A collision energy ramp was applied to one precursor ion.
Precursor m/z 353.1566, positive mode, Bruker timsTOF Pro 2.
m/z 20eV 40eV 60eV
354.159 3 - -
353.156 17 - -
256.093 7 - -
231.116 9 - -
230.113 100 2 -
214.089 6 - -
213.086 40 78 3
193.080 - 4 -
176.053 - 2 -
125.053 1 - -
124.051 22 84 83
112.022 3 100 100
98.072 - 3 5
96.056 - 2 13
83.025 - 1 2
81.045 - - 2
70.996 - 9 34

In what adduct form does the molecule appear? [M+H]+
Fragment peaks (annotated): 230.113 C10H17FN3S+, 213.086 C10H14FN2S+, 124.051 C5H6N3O+
Candidate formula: C15H21FN6OS
Assigned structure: C(NC(=O)Nc1ccnn1C)C1CC(F)CN1Cc1csc(C)n1
